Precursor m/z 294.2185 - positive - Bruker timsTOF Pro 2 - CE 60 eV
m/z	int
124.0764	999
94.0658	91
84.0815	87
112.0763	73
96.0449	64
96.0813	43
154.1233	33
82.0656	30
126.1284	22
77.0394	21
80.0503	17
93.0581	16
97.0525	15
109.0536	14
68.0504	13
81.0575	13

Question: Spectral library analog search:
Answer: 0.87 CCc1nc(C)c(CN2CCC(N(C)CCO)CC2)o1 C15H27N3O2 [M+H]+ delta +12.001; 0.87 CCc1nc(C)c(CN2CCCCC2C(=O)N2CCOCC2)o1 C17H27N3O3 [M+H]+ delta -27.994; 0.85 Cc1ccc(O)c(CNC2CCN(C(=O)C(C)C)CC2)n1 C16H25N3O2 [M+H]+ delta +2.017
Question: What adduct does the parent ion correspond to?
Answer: [M+H]+
Question: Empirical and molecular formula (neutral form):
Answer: C16H27N3O2
Question: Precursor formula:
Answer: C16H28N3O2+
Question: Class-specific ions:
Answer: 84.0815 = tetrahydropyridinium (piperidine type)
Question: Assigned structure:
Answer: C1CC(C(=O)NCc2oc(CC)nc2C)CCN1C(C)C
Question: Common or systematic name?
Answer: N-[(2-ethyl-4-methyl-1,3-oxazol-5-yl)methyl]-1-(propan-2-yl)piperidine-4-carboxamide
